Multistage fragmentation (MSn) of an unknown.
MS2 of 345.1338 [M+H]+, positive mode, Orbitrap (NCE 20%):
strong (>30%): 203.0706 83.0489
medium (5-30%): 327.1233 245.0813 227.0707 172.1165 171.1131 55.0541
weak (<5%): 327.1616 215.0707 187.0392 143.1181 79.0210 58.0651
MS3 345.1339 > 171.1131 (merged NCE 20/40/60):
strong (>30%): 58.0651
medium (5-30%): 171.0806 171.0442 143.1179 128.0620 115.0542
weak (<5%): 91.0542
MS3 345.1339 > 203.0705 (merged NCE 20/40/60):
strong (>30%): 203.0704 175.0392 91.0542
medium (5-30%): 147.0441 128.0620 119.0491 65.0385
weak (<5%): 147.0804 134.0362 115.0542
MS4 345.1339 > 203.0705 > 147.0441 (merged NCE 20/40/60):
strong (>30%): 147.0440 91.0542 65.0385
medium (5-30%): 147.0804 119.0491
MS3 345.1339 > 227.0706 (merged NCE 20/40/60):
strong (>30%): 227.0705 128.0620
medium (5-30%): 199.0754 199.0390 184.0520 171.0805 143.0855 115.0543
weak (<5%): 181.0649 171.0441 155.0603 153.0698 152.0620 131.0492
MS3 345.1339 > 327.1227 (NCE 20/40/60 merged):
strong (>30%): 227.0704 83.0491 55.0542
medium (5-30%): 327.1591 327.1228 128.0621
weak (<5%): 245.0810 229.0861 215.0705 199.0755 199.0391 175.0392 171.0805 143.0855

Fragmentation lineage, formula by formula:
C19H21O6+ -(C7H10O3)-> C12H11O3+ -(C3H4O)-> C9H7O2+
C19H21O6+ -(C5H10O3)-> C14H11O3+
C19H21O6+ -(H2O)-> C19H19O5+
FORMULA	C19H20O6
CLASS	Phenylpropanoids and polyketides > Coumarins and derivatives > Pyranocoumarins
NP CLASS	Shikimates and Phenylpropanoids > Coumarins
SMILES	CC=C(C)C(=O)OC1c2c(ccc3ccc(=O)oc23)OC(C)(C)C1O
NAME	Qianhucoumarin A
